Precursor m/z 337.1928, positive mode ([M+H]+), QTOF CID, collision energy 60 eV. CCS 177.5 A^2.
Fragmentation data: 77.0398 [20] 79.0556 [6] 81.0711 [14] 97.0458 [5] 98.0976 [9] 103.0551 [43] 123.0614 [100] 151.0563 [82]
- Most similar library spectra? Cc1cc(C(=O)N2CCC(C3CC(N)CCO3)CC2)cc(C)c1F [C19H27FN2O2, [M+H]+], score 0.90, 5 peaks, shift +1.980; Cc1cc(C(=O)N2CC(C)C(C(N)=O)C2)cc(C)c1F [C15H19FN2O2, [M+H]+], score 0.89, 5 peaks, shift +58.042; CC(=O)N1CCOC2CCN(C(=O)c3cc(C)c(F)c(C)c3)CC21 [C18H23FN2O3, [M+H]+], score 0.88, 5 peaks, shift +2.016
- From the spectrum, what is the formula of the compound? C18H25FN2O3
- Structure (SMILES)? C1CC(NCCc2cc(F)cc3c2OCOC3)CCC1NC(C)=O
